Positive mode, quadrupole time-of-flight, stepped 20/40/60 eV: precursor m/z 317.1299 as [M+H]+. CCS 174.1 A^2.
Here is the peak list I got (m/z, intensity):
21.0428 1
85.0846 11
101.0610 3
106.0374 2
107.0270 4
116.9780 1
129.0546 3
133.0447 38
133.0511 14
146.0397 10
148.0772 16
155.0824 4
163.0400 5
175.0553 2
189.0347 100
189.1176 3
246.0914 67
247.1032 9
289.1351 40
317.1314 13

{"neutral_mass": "316.1223", "formula": "C17H17FN2O3", "fragments": "289.1351 C16H18FN2O2+; 189.0347 C11H6FO2+; 163.0400 C9H7O3+; 133.0511 C8H7NO+; 133.0447 C9H6F+", "neutral_losses": "CO (carbon monoxide) to 289.1351", "name": "(3S)-4-[5-(4-fluorophenyl)furan-2-carbonyl]-3-methyl-1,4-diazepan-2-one", "smiles": "CC1C(=O)NCCCN1C(=O)c1ccc(-c2ccc(F)cc2)o1"}
